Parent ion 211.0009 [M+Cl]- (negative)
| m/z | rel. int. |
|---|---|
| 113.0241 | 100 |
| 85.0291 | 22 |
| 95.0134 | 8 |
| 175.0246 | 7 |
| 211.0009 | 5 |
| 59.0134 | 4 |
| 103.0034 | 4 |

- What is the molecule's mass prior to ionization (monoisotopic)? 176.0321
- Candidate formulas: C5H3F3N4 (+2.9 ppm), C6H8O6 (-3.3 ppm), C7H9FO2S (+4.4 ppm)
- Which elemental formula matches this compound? C6H8O6
- Fragmentation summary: 175.0246 C6H7O6-; 113.0241 C5H5O3-; 103.0034 C3H3O4-; 95.0134 C5H3O2-; 85.0291 C4H5O2-; 59.0134 C2H3O2-
- Key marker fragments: 59.0134 = acetate or sugar cross-ring ion
- Pathway/superclass/class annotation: Carbohydrates / Saccharides
- Which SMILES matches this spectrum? O=CC(O)C1OC(=O)C(O)C1O
- Compound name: D-Glucurono-3,6-lactone
- Taxonomic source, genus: Homo
- Instrument: Orbitrap ID-X
- Collision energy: 20% (normalized)
